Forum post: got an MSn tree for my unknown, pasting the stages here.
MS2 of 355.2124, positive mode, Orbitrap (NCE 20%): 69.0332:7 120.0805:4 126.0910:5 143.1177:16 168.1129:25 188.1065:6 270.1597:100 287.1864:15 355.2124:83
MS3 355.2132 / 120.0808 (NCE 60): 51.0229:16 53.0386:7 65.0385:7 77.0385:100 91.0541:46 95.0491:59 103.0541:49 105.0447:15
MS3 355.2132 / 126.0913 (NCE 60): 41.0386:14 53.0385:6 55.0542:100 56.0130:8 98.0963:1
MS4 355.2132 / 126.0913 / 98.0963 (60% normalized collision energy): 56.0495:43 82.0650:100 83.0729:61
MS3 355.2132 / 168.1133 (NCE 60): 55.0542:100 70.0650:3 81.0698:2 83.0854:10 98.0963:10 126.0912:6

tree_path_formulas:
C20H27N4O2+, minus C12H17N3O2 gives C8H10N+
C20H27N4O2+, minus C12H13NO gives C8H14N3O+
Q: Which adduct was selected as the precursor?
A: [M+H]+
Q: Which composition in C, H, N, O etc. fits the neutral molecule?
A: C20H26N4O2
Q: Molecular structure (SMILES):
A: O=C(NC(Cc1ccccc1)c1nnc(N2CCCCCC2)o1)C1CC1
